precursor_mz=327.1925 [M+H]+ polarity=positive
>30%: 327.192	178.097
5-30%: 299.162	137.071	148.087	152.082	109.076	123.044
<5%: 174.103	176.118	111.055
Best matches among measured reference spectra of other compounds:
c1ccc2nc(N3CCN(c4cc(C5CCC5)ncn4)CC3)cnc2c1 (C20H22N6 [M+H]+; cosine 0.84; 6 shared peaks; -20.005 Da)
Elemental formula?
C17H22N6O
Interpreted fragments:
299.162 C15H19N6O+; 178.097 C9H12N3O+; 137.071 C7H9N2O+
Neutral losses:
C2H4 (ethylene) to 299.162
What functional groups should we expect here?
methoxy, piperazine, pyrimidine
Compound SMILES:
COc1cc(N2CCN(c3cc(C4CCC4)ncn3)CC2)ncn1
Instrument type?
Orbitrap ID-X
Collision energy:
NCE 20/45/60 merged
